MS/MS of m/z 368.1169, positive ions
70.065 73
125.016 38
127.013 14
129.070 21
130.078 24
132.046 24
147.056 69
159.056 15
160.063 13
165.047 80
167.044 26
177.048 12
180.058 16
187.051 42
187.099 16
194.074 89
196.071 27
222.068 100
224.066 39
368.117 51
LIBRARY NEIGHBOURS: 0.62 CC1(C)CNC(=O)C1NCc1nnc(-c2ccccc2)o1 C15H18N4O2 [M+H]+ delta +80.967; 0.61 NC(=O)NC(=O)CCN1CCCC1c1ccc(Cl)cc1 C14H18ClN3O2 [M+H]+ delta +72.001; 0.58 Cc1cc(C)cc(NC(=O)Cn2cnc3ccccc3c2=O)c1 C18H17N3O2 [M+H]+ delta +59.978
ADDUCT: [M+H]+
CANDIDATE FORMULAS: C20H18ClN3O2 (+2.4 ppm), C12H25ClF2NO5P (-8.4 ppm), C20H15F2N3O2 (-9.8 ppm); 108 CHNOPSFCl formulas within 10 ppm
FORMULA: C20H18ClN3O2
GROUPS: amide, benzene ring, pyrrolidine, aryl chloride
SMILES: O=C(Cn1ncc(=O)c2ccccc21)N1CCCC1c1cccc(Cl)c1
NAME: 1-{2-[2-(3-chlorophenyl)pyrrolidin-1-yl]-2-oxoethyl}-1,4-dihydrocinnolin-4-one
INSTRUMENT: Bruker timsTOF Pro 2
COLLISION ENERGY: 40 eV
CCS: 184.4
